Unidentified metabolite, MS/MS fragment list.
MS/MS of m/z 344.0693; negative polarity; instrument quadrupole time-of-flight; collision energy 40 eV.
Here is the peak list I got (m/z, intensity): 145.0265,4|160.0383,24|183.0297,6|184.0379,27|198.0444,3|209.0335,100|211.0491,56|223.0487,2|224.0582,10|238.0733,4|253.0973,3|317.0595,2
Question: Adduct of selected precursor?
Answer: [M-H]-
Question: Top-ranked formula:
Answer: C14H14F3N3O2S
Question: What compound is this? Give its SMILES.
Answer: CC1(NS(=O)(=O)c2cnn(-c3cccc(C(F)(F)F)c3)c2)CC1
